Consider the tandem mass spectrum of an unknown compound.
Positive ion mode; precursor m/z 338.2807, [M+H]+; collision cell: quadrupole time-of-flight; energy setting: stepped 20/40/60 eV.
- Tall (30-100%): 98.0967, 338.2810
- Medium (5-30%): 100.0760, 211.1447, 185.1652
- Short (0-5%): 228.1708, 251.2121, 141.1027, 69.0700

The [M+H]+ assignment implies a neutral mass of 338.2807 - 1.0073 = 337.2734 Da.
The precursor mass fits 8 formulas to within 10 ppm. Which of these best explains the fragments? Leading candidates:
C12H35N9S -0.6 ppm, 82%
C19H35N3O2 +1.5 ppm, 100%
C12H32FN9O +6.0 ppm, 90%
C15H31N9 +9.4 ppm, 80%
Given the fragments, C19H35N3O2 is the most plausible formula (+1.5 ppm; RDBE 4).
Taking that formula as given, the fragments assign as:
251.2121 C15H27N2O+, loss of morpholine (C4H9NO)
228.1708 C11H22N3O2+, loss of C8H14
211.1447 C11H19N2O2+, loss of C8H17N
185.1652 C10H21N2O+, loss of C9H15NO
100.0760 C5H10NO+, loss of C14H26N2O; methylene-morpholinium
98.0967 C6H12N+, loss of C13H24N2O2
Solution: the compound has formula C19H35N3O2 and SMILES O=C(NC1CCCCCCC1)N1CCC(CN2CCOCC2)CC1.
